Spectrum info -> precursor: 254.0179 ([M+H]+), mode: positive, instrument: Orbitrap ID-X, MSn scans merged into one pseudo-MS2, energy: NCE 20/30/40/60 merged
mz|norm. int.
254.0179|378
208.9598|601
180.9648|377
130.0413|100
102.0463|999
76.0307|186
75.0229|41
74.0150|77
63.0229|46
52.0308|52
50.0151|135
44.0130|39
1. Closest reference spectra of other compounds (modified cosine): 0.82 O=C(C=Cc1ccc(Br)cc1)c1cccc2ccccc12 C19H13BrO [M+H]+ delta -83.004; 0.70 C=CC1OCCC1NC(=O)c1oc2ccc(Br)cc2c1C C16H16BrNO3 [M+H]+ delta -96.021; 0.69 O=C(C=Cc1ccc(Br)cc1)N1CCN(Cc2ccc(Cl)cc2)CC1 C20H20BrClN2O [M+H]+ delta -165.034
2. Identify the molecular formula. C11H12BrNO
3. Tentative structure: CCNC(=O)C=Cc1cccc(Br)c1
4. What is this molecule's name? Cinromide
